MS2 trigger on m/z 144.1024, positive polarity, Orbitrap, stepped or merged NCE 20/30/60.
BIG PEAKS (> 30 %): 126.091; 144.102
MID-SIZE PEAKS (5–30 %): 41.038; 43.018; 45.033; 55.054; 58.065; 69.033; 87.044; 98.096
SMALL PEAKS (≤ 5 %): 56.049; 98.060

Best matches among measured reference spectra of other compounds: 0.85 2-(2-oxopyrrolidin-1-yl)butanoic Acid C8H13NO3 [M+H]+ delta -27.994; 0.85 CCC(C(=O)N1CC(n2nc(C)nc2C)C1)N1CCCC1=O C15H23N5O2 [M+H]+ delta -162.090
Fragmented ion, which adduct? [M+H]+
Formula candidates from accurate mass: C7H13NO2 (+3.5 ppm)
Top-ranked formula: C7H13NO2
Assigned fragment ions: 126.091 C7H12NO+, 87.044 C4H7O2+, 69.033 C4H5O+
Parent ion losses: H2O (water) to 126.091
In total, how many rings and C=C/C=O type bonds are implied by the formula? 2
Structural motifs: carboxylic acid, secondary amine, pyrrolidine
Output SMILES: CCC1NCCC1C(=O)O
Which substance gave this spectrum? 2-ethylpyrrolidine-3-carboxylic acid
